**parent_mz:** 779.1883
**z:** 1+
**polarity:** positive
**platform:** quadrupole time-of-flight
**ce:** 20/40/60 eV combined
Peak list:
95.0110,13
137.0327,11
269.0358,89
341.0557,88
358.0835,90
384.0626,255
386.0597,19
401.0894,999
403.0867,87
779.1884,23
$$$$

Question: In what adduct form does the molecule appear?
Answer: [2M+Na]+
Question: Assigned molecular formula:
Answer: C16H18N4O5S
Question: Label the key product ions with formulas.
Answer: 384.0626 C16H15N3NaO5S+, 269.0358 C12H10N2NaO2S+
Question: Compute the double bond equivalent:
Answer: 10
Question: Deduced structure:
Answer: Cc1ccc(S(=O)(=O)n2ccc(C(=O)NCCC(=O)NC(N)=O)c2)cc1
